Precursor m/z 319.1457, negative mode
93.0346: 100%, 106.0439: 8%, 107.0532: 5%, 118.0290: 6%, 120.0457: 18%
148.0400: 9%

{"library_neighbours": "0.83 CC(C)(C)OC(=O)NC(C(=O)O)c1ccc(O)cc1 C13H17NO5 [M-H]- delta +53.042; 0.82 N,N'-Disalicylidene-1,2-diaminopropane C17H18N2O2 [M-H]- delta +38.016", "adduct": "[M-H]-", "candidate_formulas": "C12H22ClFN6O (+0.7 ppm), C20H20N2O2 (+1.6 ppm), C9H22F2N4O6 (+7.0 ppm); 35 CHNOPSFCl formulas within 10 ppm", "formula": "C20H20N2O2", "fragments": "148.0400 C8H6NO2-; 120.0457 C7H6NO-; 93.0346 C6H5O-", "smiles": "CN(Cc1ccc2ccccc2c1)C(=O)NCc1cccc(O)c1", "instrument": "Bruker timsTOF Pro 2", "collision_energy": "60 eV", "ccs": "179.7"}
